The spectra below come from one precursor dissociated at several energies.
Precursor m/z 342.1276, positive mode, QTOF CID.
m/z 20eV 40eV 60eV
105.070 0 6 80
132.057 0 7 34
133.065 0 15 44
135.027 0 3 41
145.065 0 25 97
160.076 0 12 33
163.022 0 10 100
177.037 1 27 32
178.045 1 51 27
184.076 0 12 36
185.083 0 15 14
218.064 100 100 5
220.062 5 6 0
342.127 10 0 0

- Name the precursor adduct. [M+H]+
- Write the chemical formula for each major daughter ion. 218.064 C12H12NOS+; 178.045 C8H8N3S+; 105.070 C8H9+
- Neutral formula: C18H19N3O2S
- What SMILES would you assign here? COc1ccc(C)cc1-c1csc(Cn2c(C)cc(C)nc2=O)n1
